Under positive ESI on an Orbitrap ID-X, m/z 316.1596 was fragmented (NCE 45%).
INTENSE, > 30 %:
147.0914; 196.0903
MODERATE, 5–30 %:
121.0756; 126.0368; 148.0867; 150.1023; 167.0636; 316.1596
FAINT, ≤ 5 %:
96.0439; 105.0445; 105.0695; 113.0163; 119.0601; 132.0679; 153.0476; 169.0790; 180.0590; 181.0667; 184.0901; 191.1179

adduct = [M+H]+
candidate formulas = C16H21N5S (+1.8 ppm), C11H25NO9 (-1.9 ppm), C15H26ClN3S (-4.0 ppm); 14 CHNOPSFCl formulas within 5 ppm
formula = C16H21N5S
rdbe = 9
smiles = CSc1nc(C)c(C)c(N2CCN(c3ccccn3)CC2)n1
